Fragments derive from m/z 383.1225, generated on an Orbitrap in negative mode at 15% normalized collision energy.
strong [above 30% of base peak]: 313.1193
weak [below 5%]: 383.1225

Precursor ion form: [M-H]-. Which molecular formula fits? C18H19F3N2O4. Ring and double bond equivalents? 9. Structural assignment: O=C(NCC(O)(c1ccccc1)C(F)(F)F)c1coc(C2CCOCC2)n1.
